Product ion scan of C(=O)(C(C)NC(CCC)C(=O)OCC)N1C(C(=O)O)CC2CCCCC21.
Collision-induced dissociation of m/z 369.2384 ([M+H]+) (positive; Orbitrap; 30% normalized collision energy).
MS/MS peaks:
# +++ >30%
172.1330
# ++ 5-30%
170.1175 98.0962 295.2015 72.0806
